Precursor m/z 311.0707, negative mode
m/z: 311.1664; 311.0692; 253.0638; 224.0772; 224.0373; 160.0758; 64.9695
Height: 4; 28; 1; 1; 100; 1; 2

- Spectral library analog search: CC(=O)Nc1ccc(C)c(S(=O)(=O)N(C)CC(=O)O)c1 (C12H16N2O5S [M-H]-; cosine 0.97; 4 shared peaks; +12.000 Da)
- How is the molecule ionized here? [M-H]-
- What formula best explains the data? C13H16N2O5S
- Determine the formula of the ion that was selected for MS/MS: C13H15N2O5S-
- Annotated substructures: carboxylic acid, amide, sulfonamide, benzene ring
- Structural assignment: C1CN(C(C)=O)c2cc(S(=O)(=O)N(C)CC(=O)O)ccc21
- Instrument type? Orbitrap ID-X
- Energy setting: NCE 20%
